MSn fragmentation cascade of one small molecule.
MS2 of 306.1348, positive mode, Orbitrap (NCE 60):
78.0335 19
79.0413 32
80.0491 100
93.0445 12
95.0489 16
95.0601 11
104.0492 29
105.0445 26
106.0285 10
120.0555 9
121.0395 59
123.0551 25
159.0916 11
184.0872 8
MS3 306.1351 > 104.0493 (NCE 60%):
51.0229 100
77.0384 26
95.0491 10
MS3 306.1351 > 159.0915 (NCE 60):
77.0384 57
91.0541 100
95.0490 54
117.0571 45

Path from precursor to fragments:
C17H16N5O+ -(C7H5N3O)-> C10H11N2+
Question: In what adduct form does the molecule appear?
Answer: [M+H]+
Question: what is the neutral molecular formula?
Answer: C17H15N5O
Question: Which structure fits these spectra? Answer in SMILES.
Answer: Cc1cn(-c2ccccc2)nc1C=NNC(=O)c1ccncc1
